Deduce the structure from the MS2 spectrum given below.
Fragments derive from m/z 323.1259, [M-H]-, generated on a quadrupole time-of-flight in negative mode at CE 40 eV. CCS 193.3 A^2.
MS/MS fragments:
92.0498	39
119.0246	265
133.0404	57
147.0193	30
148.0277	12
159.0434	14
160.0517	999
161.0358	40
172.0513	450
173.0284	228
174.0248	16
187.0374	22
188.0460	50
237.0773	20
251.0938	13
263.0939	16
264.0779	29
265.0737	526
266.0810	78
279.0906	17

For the [M-H]- case the neutral comes to 323.1259 + 1.0073 = 324.1332 Da.
formula_candidates=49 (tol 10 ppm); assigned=C16H16N6O2; error=-0.9 ppm; rdbe=12
How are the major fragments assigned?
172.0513 C9H6N3O-, loss of C7H9N3O
160.0517 C8H6N3O-, loss of C8H9N3O
133.0404 C7H5N2O-, loss of C9H10N4O
119.0246 C6H3N2O-, loss of C10H12N4O
92.0498 C6H6N-, loss of C10H9N5O2
Product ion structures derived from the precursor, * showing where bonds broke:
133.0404 *NC(=O)c1ccc(C)nc1
119.0246 *NC(=O)c1ccc(*)nc1
92.0498 *c1ccc(C)nc1
Pretty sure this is COc1ccc(NC(=O)c2ccc(C)nc2)cc1-n1nnnc1C - formula checks out as C16H16N6O2.
